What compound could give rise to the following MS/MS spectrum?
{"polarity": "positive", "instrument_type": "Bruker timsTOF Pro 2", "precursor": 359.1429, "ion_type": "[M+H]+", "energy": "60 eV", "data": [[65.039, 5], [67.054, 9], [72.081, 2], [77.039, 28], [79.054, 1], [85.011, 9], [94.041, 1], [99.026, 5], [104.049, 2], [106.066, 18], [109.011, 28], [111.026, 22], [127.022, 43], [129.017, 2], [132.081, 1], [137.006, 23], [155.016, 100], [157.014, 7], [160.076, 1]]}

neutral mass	358.1351
precursor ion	C19H23N2O3S+
formula	C19H22N2O3S
name	4-{[ethyl(2-oxo-1-phenylpyrrolidin-3-yl)amino]methyl}-5-methylthiophene-2-carboxylic acid
smiles	CCN(Cc1cc(C(=O)O)sc1C)C1CCN(c2ccccc2)C1=O
